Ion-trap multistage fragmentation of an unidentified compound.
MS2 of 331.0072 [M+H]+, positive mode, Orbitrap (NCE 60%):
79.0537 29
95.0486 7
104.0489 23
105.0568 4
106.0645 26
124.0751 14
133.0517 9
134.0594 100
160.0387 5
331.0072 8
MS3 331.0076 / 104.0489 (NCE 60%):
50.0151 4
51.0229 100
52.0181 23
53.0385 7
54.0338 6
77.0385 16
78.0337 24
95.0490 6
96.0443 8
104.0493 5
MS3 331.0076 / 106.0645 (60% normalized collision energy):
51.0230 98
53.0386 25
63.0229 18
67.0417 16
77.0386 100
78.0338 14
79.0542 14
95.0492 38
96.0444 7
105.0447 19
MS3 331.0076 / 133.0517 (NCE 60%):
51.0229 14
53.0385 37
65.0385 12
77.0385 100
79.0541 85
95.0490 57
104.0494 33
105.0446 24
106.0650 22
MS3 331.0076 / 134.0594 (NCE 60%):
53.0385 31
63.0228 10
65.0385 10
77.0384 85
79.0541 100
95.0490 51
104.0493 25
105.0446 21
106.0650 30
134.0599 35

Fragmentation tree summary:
C15H12BrN2O2+, minus C8H6BrNO2 gives C7H6N+
C15H12BrN2O2+, minus C8H4BrNO2 gives C7H8N+
C15H12BrN2O2+, minus C7H5BrNO gives C8H7NO+
C15H12BrN2O2+, minus C7H4BrNO gives C8H8NO+
1. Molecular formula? C15H11BrN2O2
2. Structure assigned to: N-(3-bromophenyl)-5-methylfuro[3,2-b]pyridine-2-carboxamide
3. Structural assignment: Cc1ccc2oc(C(=O)Nc3cccc(Br)c3)cc2n1
